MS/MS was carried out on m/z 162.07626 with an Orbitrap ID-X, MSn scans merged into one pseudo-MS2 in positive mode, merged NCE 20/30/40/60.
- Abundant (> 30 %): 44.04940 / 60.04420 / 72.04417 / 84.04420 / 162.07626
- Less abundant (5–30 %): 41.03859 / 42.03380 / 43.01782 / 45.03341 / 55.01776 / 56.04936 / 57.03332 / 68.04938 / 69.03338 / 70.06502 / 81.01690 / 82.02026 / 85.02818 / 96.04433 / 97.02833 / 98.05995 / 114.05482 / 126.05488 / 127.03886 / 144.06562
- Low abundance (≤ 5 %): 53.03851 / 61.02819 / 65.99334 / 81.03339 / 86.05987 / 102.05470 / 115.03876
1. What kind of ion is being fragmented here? [M+H-H2O]+
2. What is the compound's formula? C6H13NO5
3. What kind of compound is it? Organooxygen compounds / Carbohydrates and carbohydrate conjugates
4. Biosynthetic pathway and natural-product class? Carbohydrates > Aminosugars and aminoglycosides
5. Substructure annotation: aldehyde; alcohol; primary amine
6. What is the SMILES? OC(C(O)CO)C(O)C(N)C=O
7. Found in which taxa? Escherichia coli
